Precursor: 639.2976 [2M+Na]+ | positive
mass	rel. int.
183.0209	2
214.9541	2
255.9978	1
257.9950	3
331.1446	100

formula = C16H21FN2O3
precursor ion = C32H42F2N4NaO6+
instrument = Bruker timsTOF Pro 2
collision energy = 60 eV
ccs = 237.8
